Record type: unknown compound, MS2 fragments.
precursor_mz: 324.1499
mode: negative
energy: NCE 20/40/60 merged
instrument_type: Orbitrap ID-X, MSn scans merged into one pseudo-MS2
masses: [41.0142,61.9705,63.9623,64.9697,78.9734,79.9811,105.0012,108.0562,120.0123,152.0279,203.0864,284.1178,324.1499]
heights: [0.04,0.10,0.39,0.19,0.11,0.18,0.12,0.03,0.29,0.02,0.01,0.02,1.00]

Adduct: [M-H]-
Fragments: 120.0123 C3H6NO2S-; 64.9697 HO2S-; 63.9623 O2S-
Formula: C14H23N5O2S
Smiles: O=S(=O)(NC1CCCN(Cc2nnc3n2CCC3)C1)C1CC1
